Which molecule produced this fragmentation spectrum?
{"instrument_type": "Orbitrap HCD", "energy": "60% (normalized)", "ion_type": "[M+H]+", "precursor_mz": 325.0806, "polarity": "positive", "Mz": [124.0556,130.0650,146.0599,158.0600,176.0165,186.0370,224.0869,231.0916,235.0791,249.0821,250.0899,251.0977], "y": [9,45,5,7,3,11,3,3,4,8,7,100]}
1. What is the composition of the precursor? C18H14FN2OS+
2. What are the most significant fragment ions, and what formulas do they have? 251.0977 C16H12FN2+; 186.0370 C11H8NS+; 130.0650 C9H8N+
3. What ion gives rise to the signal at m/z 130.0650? C9H8N+
4. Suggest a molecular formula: C18H13FN2OS
5. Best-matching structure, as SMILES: O=C1CSC(c2ccc3ccccc3n2)N1c1ccc(F)cc1
